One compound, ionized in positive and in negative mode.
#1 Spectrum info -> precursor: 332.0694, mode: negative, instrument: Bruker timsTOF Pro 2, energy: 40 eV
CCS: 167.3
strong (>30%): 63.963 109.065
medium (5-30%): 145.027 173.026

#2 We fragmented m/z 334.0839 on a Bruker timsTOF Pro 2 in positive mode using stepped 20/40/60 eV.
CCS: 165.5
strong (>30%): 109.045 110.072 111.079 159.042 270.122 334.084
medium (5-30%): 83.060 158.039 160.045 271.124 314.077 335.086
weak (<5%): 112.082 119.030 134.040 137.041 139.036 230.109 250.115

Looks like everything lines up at 333.0767 from 332.0694 as [M-H]-, 333.0766 from 334.0839 as [M+H]+ neutral.
FORMULA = C13H14F3N3O2S
FRAGMENTS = from the [M-H]- precursor, 145.027 C7H4F3-; 63.963 O2S-
SMILES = Cc1cc(NS(=O)(=O)Cc2ccccc2C(F)(F)F)n(C)n1
NAME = N-(1,3-dimethyl-1H-pyrazol-5-yl)-1-[2-(trifluoromethyl)phenyl]methanesulfonamide
